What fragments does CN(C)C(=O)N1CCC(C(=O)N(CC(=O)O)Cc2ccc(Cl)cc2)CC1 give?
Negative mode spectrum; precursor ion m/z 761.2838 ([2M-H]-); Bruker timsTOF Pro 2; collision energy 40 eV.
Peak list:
strong (>30%): 380.138 [C18H23ClN3O4-]
medium (5-30%): 197.130 [C10H17N2O2-] 336.149 [C17H23ClN3O2-]
weak (<5%): 180.022 [C9H7ClNO-] 279.127 [C15H20ClN2O-]
